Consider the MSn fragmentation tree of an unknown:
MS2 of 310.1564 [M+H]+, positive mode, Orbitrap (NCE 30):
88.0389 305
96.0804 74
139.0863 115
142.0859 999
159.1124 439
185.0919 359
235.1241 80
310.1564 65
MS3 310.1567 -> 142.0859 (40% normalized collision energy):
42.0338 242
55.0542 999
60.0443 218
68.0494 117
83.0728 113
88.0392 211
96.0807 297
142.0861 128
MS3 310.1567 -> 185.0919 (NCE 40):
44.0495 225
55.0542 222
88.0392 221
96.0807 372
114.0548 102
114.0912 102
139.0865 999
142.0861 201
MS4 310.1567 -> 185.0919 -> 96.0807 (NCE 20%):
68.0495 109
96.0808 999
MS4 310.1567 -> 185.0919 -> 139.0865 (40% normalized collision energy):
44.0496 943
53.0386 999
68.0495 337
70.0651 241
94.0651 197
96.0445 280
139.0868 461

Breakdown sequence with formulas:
C15H21FN3O3+ -(C8H9FN2O)-> C7H12NO2+
C15H21FN3O3+ -(C7H8FN)-> C8H13N2O3+ -(C2H3NO3)-> C6H10N+
C15H21FN3O3+ -(C7H8FN)-> C8H13N2O3+ -(CH2O2)-> C7H11N2O+
Elemental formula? C15H20FN3O3. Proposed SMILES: Cc1cc(F)cc(NC(=O)NC2CCN(CC(=O)O)CC2)c1.
